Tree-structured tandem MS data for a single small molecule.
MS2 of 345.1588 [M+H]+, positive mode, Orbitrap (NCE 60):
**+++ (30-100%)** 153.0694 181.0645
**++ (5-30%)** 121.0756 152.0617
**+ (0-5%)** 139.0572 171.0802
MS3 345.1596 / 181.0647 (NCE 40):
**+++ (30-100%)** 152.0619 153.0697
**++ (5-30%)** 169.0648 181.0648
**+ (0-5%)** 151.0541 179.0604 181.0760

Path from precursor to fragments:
C22H21N2O2+, minus C9H12N2O gives C13H9O+
{"formula": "C22H20N2O2", "smiles": "CC(=O)N(C)c1ccc(NC(=O)c2ccc(-c3ccccc3)cc2)cc1", "name": "N-{4-[acetyl(methyl)amino]phenyl}-4-biphenylcarboxamide"}
